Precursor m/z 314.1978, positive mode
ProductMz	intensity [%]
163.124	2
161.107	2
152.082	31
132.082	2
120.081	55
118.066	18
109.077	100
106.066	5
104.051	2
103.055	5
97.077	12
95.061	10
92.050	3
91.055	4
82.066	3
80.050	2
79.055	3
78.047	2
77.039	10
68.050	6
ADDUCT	[M+H]+
FORMULA	C17H23N5O
FRAGMENTS	152.082 C7H10N3O+; 120.081 C8H10N+; 118.066 C8H8N+; 109.077 C6H9N2+; 97.077 C5H9N2+; 95.061 C5H7N2+; 77.039 C6H5+; 68.050 C4H6N+
SMILES	C1CN(C(=O)NCc2cc(C)nn2C)CCN1c1ccccc1
NAME	N-[(1,3-dimethyl-1H-pyrazol-5-yl)methyl]-4-phenylpiperazine-1-carboxamide
INSTRUMENT	Bruker timsTOF Pro 2
COLLISION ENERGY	60 eV
CCS	182.6
